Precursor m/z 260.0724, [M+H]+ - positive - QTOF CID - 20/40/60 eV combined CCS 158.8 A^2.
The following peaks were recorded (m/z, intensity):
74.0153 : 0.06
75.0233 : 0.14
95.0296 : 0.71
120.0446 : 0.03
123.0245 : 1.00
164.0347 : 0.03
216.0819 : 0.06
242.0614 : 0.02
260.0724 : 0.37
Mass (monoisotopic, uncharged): 259.0645. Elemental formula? C14H10FNO3. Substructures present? carboxylic acid, amide, benzene ring, aryl fluoride. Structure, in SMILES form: O=C(O)c1ccc(NC(=O)c2ccc(F)cc2)cc1. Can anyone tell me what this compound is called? 4-(4-fluorobenzamido)benzoic acid.
